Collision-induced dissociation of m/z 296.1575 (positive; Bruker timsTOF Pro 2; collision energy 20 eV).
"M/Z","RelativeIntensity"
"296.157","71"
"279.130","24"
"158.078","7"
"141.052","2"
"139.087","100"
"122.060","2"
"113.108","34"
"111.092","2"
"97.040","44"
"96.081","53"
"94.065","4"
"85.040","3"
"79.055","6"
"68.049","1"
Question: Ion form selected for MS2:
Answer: [M+H]+
Question: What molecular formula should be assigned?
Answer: C15H19F2N3O
Question: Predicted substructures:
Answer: primary amine; urea; benzene ring; pyrrolidine; aryl fluoride
Question: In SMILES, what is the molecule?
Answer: NC12CCC1CN(C(=O)NCCc1ccc(F)cc1F)C2
Question: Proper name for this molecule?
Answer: rac-(1R,5S)-1-amino-N-[2-(2,4-difluorophenyl)ethyl]-3-azabicyclo[3.2.0]heptane-3-carboxamide
